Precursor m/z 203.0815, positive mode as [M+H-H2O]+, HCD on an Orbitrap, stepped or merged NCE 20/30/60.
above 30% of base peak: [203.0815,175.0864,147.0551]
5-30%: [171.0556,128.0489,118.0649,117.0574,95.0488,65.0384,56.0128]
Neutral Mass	220.0848
Formula	C11H12N2O3
Groups	carboxylic acid, urea, benzene ring
Name	3-(2-oxo-1,3-diazinan-1-yl)benzoic acid
Smiles	O=C(O)c1cccc(N2CCCNC2=O)c1
